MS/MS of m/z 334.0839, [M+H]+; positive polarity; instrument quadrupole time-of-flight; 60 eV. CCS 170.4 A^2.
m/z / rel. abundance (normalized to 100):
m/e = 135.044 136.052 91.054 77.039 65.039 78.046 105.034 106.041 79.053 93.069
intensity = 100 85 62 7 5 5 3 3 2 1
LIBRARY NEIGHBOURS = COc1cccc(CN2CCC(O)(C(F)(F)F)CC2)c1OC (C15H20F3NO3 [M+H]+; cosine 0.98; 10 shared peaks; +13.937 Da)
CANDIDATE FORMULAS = C13H14F3N3O2S (+2.2 ppm), C10H16ClN7O2S (-2.5 ppm), C10H18F2NO7P (-6.8 ppm), C8H12F5N7S (-8.7 ppm), C10H16Cl2F3N5 (+9.4 ppm); 81 CHNOPSFCl formulas within 10 ppm
FORMULA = C13H14F3N3O2S
DIAGNOSTIC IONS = 91.054 = benzyl/tropylium, 77.039 = phenyl
SMILES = COc1cccc(CNc2nnc(CC(F)(F)F)s2)c1OC
